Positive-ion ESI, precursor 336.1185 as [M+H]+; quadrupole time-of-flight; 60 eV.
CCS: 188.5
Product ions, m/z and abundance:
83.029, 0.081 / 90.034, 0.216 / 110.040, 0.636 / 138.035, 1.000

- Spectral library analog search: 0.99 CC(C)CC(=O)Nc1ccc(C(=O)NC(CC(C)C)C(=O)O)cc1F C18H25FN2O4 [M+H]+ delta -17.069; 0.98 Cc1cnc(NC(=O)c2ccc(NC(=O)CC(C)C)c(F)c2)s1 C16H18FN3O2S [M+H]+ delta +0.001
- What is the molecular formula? C16H18FN3O2S
- Suggested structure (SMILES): Cc1csc(NC(=O)c2ccc(NC(=O)CC(C)C)c(F)c2)n1
- Which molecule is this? 3-fluoro-N-(4-methyl-1,3-thiazol-2-yl)-4-(3-methylbutanamido)benzamide
